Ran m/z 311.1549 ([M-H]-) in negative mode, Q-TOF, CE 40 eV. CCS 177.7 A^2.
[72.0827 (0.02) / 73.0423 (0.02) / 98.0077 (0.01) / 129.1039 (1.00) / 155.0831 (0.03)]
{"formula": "C14H24N4O2S", "smiles": "CCC(NC(=O)NCC(=O)NCC(C)C)c1nc(C)cs1"}
